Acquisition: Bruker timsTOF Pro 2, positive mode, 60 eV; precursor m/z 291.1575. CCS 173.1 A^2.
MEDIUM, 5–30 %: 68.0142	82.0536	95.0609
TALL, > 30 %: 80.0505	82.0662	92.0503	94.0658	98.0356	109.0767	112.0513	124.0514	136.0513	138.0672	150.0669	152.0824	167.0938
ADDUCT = [M+H]+
NEUTRAL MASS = 290.1491
FORMULA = C13H18N6O2
RDBE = 8
GROUPS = aniline nitrogen; piperidine; pyrimidine
SMILES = CCOc1cc(N2CCC(c3nc(=O)[nH][nH]3)CC2)ncn1
